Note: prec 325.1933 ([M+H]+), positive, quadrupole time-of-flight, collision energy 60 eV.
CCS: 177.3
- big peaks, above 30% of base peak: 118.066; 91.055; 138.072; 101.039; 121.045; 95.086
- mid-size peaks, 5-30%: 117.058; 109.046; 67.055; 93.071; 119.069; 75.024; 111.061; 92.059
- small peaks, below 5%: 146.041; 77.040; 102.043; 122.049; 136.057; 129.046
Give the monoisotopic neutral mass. 324.1849. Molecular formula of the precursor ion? C17H26FN2O3+. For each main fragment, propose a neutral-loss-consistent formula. 138.072 C8H9FN+; 121.045 C8H6F+; 95.086 C7H11+. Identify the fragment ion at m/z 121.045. C8H6F+. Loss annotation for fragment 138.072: C9H17NO3. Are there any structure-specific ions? 109.046 = fluorobenzyl. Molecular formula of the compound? C17H25FN2O3. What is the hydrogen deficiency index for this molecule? 6. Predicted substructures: alcohol; methoxy; urea; benzene ring; aryl fluoride. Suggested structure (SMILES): COC(CNC(=O)NC1CCCCC1CO)c1ccc(F)cc1. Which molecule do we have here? 1-[2-(4-fluorophenyl)-2-methoxyethyl]-3-[2-(hydroxymethyl)cyclohexyl]urea.
